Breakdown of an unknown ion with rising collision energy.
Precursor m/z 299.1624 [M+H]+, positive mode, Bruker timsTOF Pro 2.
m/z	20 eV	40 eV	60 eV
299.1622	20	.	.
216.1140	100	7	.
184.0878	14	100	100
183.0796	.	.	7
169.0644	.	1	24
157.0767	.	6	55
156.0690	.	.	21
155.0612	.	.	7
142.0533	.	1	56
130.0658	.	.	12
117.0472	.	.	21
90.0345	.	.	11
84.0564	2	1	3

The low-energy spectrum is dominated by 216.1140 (C12H14N3O+), the high-energy spectrum by 184.0878 (C11H10N3+).
Which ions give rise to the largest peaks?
216.1140 C12H14N3O+, 184.0878 C11H10N3+, 157.0767 C10H9N2+, 156.0690 C10H8N2+, 142.0533 C9H6N2+, 117.0472 C7H5N2+, 90.0345 C6H4N+
Formula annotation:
C15H18N6O
Enter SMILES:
COC1CC(c2nncn2C)N(c2ccc(C)c(C#N)n2)C1
